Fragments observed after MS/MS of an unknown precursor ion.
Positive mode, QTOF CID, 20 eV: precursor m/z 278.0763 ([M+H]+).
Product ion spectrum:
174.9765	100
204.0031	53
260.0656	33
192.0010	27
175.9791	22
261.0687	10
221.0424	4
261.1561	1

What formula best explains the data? C12H14ClF2NO2. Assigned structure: CCC(O)CCNC(=O)c1cc(F)c(Cl)cc1F.
